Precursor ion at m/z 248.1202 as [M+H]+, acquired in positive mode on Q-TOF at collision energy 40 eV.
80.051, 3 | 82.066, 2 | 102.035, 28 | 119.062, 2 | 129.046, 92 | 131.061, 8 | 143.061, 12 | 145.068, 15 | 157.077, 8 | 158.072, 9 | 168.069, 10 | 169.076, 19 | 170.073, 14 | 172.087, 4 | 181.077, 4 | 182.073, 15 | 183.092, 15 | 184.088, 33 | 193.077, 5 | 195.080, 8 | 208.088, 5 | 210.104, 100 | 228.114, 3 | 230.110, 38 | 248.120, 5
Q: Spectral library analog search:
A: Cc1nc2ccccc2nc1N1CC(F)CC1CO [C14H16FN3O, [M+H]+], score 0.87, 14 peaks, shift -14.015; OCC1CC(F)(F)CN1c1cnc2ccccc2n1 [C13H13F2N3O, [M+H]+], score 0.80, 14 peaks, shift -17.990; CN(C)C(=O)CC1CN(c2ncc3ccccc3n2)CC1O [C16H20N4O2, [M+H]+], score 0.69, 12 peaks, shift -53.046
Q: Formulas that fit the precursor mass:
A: C15H18ClN (+0.6 ppm), C10H15F2N3O2 (-1.3 ppm), C13H14FN3O (+3.4 ppm), C6H11F2N9 (+9.6 ppm); 11 CHNOPSFCl formulas within 10 ppm
Q: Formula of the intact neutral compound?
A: C13H14FN3O
Q: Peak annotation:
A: 230.110 C13H13FN3+, 169.076 C11H9N2+, 143.061 C9H7N2+, 131.061 C8H7N2+, 102.035 C4H5FNO+
Q: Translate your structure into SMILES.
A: OCC1CC(F)CN1c1cnc2ccccc2n1
